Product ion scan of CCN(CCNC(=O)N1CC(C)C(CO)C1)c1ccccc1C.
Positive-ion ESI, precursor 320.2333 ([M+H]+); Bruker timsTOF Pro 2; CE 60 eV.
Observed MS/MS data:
79.055: 154 | 81.071: 265 | 82.030: 64 | 91.055: 48 | 96.081: 72 | 99.056: 253 | 106.066: 51 | 118.066: 51 | 119.073: 45 | 120.082: 561 | 132.081: 66 | 134.097: 94 | 135.105: 49 | 139.087: 61 | 142.087: 73 | 185.129: 999
